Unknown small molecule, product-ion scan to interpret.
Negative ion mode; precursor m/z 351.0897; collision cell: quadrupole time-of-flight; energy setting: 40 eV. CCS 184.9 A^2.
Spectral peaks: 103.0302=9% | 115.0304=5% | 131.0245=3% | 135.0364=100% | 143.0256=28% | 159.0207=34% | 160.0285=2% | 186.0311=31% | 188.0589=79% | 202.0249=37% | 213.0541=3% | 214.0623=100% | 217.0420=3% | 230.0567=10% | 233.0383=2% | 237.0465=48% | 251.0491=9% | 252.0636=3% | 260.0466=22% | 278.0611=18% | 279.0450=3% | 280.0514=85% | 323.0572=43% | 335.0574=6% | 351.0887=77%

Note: [M-H]- assumed; M = 351.0897 + 1.0073 = 352.0970 Da.
Considering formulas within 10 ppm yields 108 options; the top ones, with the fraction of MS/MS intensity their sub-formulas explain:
C18H13FN4O3 -0.5 ppm, 100%
C13H14ClFN8O +1.9 ppm, 100%
C12H14FN8O2P +2.4 ppm, 100%
Rather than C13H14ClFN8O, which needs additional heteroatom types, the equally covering C18H13FN4O3 is selected (-0.5 ppm, RDBE 14).
Main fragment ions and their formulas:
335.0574 C17H8FN4O3-, loss of CH4
323.0572 C16H8FN4O3-, loss of ethylene (C2H4)
188.0589 C10H8N2O2-, loss of C8H4FN2O
143.0256 C8H3N2O-, loss of C10H9FN2O2
135.0364 C7H4FN2-, loss of C11H8N2O3
Substructure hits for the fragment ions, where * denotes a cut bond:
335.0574 *Cn1c(=O)[nH]c2cc(-c3nc(-c4ccccc4F)no3)ccc2c1=O
323.0572 *n1c(=O)[nH]c2cc(-c3nc(-c4ccccc4F)no3)ccc2c1=O
188.0589 *c1ccc2c(=O)n(CC)c(=O)[nH]c2c1
143.0256 *c1nc(-c2ccccc2*)no1
Record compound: 3-ethyl-7-[3-(2-fluorophenyl)-1,2,4-oxadiazol-5-yl]-1,2,3,4-tetrahydroquinazoline-2,4-dione [C18H13FN4O3] CCn1c(=O)[nH]c2cc(-c3nc(-c4ccccc4F)no3)ccc2c1=O
